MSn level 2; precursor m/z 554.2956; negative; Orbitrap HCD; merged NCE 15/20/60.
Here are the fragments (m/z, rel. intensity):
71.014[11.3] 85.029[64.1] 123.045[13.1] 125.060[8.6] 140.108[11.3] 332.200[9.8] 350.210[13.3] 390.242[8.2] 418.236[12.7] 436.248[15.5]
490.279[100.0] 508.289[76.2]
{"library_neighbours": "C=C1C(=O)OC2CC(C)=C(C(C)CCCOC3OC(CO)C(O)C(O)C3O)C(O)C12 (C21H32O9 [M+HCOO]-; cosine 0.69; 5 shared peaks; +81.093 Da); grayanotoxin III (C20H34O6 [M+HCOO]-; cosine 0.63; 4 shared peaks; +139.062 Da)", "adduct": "[M+HCOO]-", "formula": "C27H43NO8", "class": "Steroidal alkaloids", "smiles": "CC1CCC2N(C1)CC1C(C(O)C(O)C3(O)C1CC14OC5(O)C(O)CCC1(C)C5CC(O)C34)C2(C)O", "name": "Germine", "main_genus": "Veratrum"}
